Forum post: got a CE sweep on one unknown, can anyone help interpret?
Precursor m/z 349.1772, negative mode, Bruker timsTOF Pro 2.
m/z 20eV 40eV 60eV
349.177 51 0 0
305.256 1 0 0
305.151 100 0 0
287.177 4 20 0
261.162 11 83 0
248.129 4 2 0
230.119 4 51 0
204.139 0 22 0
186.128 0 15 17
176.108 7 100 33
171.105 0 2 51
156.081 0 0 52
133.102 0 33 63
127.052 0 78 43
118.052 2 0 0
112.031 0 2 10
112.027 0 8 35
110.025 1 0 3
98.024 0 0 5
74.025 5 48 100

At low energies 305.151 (C16H21N2O4-) dominates the spectrum; 74.025 (C2H4NO2-) does so at high energies.
What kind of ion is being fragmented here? [M-H]-
Which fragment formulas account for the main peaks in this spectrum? 305.151 C16H21N2O4-, 287.177 C17H23N2O2-, 261.162 C15H21N2O2-, 230.119 C14H16NO2-, 204.139 C13H18NO-, 186.128 C13H16N-, 176.108 C11H14NO-, 171.105 C12H13N-
What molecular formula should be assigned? C18H26N2O5
Identify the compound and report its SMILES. CC(NC(=O)c1ccc(C(C)(C)C)cc1)C(=O)NC(C(=O)O)C(C)O
